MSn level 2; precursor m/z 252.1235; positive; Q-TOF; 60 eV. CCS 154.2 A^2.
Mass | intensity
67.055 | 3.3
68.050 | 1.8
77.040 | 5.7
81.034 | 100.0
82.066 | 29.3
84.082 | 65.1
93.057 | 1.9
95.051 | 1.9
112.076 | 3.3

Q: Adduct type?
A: [M+H]+
Q: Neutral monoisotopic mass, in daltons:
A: 251.1158
Q: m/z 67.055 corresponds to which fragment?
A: C5H7+
Q: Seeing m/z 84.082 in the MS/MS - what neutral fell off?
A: C8H8O4
Q: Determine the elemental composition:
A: C13H17NO4
Q: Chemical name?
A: 1-[3-(furan-2-yl)propanoyl]-3-methylpyrrolidine-3-carboxylic acid
Q: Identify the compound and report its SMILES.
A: CC1(C(=O)O)CCN(C(=O)CCc2ccco2)C1
